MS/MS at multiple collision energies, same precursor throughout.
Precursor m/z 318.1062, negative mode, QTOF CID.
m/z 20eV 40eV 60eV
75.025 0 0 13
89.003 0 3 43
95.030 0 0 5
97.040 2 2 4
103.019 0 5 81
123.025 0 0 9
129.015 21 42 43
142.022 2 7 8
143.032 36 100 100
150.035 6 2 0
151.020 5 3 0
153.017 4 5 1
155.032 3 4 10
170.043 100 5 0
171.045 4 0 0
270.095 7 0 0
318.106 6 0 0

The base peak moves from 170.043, C8H6F2NO-, at the lowest energy to 143.032, C7H5F2O-, at the highest.
Note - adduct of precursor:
[M-H]-
Assigned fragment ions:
170.043 C8H6F2NO-; 143.032 C7H5F2O-; 103.019 C7H3O-; 89.003 C6HO-
Give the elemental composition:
C16H15F2N3O2
Identify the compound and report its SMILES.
C(=O)(CCC1(CCC#C)N=N1)NC1COc2cc(F)cc(F)c21
